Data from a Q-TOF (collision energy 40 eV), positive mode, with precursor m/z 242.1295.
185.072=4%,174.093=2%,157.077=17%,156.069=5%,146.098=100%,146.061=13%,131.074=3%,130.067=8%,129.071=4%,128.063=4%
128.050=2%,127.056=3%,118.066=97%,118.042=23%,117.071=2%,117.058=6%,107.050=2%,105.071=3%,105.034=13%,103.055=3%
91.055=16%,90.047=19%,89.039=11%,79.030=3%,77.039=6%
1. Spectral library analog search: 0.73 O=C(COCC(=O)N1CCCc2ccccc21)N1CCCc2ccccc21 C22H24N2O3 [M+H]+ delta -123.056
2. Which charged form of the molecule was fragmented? [M+H]+
3. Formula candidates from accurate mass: C6H17ClFN7 (+1.8 ppm), C14H15N3O (+3.0 ppm), C8H17F2N3O3 (-6.5 ppm), C9H15F4N3 (+8.3 ppm), C9H21FNO3P (-8.6 ppm); 11 CHNOPSFCl formulas within 10 ppm
4. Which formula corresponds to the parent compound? C14H15N3O
5. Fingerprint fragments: 105.034 = benzoyl; 91.055 = benzyl/tropylium; 77.039 = phenyl
6. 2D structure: O=C(c1ccc(Cn2cccn2)cc1)N1CCC1
